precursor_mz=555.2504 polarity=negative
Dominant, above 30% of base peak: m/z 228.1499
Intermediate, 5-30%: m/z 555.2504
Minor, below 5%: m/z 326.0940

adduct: [M-H]-
candidate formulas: C18H34F6N8O5 (+3.7 ppm), C31H33FN6O3 (-3.8 ppm), C25H43ClF2N2O5S (+4.9 ppm); 201 CHNOPSFCl formulas within 5 ppm
formula: C31H33FN6O3
precursor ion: C31H32FN6O3-
fragments: 228.1499 C14H18N3-
groups: alcohol, urea, benzene ring, pyrazole, aryl fluoride
smiles: Cc1ccc(-n2nc(C(C)(C)C)cc2NC(=O)NCc2cc(F)ccc2Oc2ccc3c(cnn3CCO)c2)cc1
name: Pexmetinib
instrument: Orbitrap ID-X
collision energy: 20% (normalized)
